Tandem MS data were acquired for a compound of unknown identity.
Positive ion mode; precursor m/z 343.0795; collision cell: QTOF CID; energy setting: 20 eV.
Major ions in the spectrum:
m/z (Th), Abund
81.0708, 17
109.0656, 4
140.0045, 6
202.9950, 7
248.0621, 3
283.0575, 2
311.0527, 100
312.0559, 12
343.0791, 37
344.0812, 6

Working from [M+H]+: M = 343.0795 - 1.0073 = 342.0722 Da.
Mass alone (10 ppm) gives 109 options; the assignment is C14H18N2O4S2, error +4.2 ppm, RDBE 7.
Explained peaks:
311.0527 C13H15N2O3S2+, loss of methanol (CH4O)
81.0708 C6H9+, loss of C8H10N2O4S2
Observed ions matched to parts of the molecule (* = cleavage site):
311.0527 *C1CCCC(c2nc(-c3ccsc3S(C)(=O)=O)no2)C1
81.0708 *C1CCCC(*)C1
We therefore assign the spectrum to n1c(-c2ccsc2S(C)(=O)=O)noc1C1CCCC(OC)C1, a compound of formula C14H18N2O4S2.
